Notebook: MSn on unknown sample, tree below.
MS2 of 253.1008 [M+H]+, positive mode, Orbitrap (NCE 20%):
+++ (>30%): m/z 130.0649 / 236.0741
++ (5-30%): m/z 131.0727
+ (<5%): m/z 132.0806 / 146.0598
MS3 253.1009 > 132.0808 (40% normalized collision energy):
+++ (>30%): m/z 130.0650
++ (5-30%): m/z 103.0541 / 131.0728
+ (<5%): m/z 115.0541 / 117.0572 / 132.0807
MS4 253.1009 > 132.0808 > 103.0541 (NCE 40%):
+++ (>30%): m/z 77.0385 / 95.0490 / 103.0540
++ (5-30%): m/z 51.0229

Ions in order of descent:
C12H17N2O2S+ -(C3H7NO2S)-> C9H10N+ -(CH3N)-> C8H7+
1. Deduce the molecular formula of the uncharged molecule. C12H16N2O2S
2. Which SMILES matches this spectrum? NC1c2ccccc2CC1NS(=O)(=O)C1CC1
